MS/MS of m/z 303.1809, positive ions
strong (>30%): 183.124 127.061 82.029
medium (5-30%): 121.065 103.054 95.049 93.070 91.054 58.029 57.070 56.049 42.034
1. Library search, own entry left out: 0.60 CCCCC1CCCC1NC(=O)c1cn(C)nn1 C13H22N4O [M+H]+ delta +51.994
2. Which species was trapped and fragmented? [M+H]+
3. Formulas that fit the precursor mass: C13H26ClF3N2 (-0.1 ppm), C16H30OS2 (-0.6 ppm), C11H23ClN8 (+0.7 ppm), C16H22N4O2 (-2.2 ppm), C15H26O6 (+2.3 ppm); 9 CHNOPSFCl formulas within 5 ppm
4. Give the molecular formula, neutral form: C16H22N4O2
5. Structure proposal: CC(c1cccc(O)c1)N(C)C(=O)c1cn(C(C)(C)C)nn1
6. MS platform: Orbitrap ID-X, MSn scans merged into one pseudo-MS2
7. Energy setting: stepped or merged NCE 15/20/40/60
